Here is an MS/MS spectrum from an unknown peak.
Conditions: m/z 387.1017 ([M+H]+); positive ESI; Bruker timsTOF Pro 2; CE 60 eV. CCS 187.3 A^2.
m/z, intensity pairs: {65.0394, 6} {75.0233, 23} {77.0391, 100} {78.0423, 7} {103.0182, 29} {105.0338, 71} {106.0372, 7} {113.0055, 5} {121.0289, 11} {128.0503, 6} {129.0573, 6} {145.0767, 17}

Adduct [M+H]+ -> M = 387.1017 - 1.0073 = 386.0944 Da
Elemental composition C19H18N2O5S (+2.0 ppm, RDBE 12), picked from 179 formulas within 10 ppm.
Fragment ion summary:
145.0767 C9H9N2+, loss of C10H10O5S
129.0573 C9H7N+, loss of C10H12NO5S
128.0503 C9H6N+, loss of C10H13NO5S
121.0289 C7H5O2+, loss of C12H14N2O3S
113.0055 C5H5OS+, loss of C14H14N2O4
105.0338 C7H5O+, loss of C12H14N2O4S; benzoyl
103.0182 C7H3O+, loss of C12H16N2O4S
77.0391 C6H5+, loss of C13H14N2O5S; phenyl
75.0233 C6H3+, loss of C13H16N2O5S
Best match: ethyl 4-[(3-methyl-5-phenyl-1,2-oxazol-4-yl)sulfamoyl]benzoate (C19H18N2O5S), SMILES CCOC(=O)c1ccc(S(=O)(=O)Nc2c(C)noc2-c2ccccc2)cc1
